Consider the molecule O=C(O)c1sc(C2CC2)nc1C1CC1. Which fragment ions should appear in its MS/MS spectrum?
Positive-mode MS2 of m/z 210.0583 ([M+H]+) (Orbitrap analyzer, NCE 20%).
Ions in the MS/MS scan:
mz:97.0108 int:4 | mz:125.0057 int:2 | mz:140.0531 int:4 | mz:164.0531 int:11 | mz:182.0273 int:5 | mz:182.0639 int:3 | mz:192.0481 int:23 | mz:210.0587 int:100
